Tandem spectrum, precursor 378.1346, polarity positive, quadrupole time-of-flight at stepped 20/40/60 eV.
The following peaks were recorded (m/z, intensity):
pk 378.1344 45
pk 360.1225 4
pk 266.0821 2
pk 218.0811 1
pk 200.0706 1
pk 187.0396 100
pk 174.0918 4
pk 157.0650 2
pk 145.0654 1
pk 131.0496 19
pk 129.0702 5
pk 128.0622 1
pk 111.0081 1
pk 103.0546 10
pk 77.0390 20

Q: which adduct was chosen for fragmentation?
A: [M+H]+
Q: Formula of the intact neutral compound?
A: C22H19NO5
Q: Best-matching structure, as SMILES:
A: C(=O)(O)C1CN(C(=O)c2ccc(Oc3ccccc3)o2)CC1c1ccccc1
Q: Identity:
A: (3S,4R)-1-(5-phenoxyfuran-2-carbonyl)-4-phenylpyrrolidine-3-carboxylic acid
